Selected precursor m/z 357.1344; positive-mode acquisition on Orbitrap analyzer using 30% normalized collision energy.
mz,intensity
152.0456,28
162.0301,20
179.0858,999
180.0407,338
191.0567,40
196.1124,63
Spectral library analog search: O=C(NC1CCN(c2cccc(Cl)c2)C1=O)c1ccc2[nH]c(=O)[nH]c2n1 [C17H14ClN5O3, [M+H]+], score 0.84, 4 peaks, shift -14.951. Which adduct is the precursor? [M+H]+. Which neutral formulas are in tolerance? C11H14F2N10O2 (+0.6 ppm), C21H16N4O2 (-0.6 ppm), C9H19F2N8O3P (-4.1 ppm); 42 CHNOPSFCl formulas within 5 ppm. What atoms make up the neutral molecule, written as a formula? C21H16N4O2. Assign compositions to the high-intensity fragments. 196.1124 C14H14N+, 191.0567 C8H7N4O2+, 179.0858 C14H11+. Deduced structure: O=C(c1ccc2[nH]c(=O)[nH]c2n1)N1Cc2ccccc2-c2ccccc2C1.
